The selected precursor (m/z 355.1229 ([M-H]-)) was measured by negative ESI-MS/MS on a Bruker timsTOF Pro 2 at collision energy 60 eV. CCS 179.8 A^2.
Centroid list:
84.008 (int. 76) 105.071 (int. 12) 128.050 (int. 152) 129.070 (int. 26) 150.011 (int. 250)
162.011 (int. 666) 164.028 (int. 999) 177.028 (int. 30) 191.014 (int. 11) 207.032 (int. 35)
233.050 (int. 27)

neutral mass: 356.1292
candidate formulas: C14H25FO7S (-0.9 ppm), C20H21ClN2O2 (+2.9 ppm), C14H21F4N2O2P (+7.0 ppm), C12H22F2N4O4S (-7.9 ppm), C18H20ClF3N2 (+9.7 ppm); 81 CHNOPSFCl formulas within 10 ppm
formula: C20H21ClN2O2
fragments: 207.032 C10H8ClN2O-, 164.028 C9H7ClN-, 162.011 C9H5ClN-, 150.011 C8H5ClN-, 128.050 C9H6N-, 84.008 C3H2NO2-
groups: amide, alcohol, benzene ring, indole, aryl chloride
smiles: Cc1cccc(CC(CO)NC(=O)Cc2c[nH]c3ccc(Cl)cc23)c1
name: 2-(5-chloro-1H-indol-3-yl)-N-[1-hydroxy-3-(3-methylphenyl)propan-2-yl]acetamide
